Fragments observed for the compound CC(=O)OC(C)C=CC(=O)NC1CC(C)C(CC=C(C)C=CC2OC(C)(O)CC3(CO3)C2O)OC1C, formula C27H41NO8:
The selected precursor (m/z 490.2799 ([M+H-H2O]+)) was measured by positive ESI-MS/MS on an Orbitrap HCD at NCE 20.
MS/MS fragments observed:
5-30%:
394.2378 [C25H32NO3+] 332.2222 [C20H30NO3+] 318.2064 [C19H28NO3+] 314.2115 [C20H28NO2+] 297.1852 [C20H25O2+] 279.1745 253.1586 [C18H21O+] 239.1431 [C17H19O+] 221.1328 208.1334 [C12H18NO2+] 195.1170 [C15H15+] 180.1382 [C11H18NO+] 162.0913 [C10H12NO+] 110.0964 [C7H12N+]
above 30% of base peak:
430.2591 [C25H36NO5+] 412.2483 [C25H34NO4+] 268.1550 [C14H22NO4+] 154.0863 [C8H12NO2+] 128.1071 [C7H14NO+] 98.0600 [C5H8NO+]
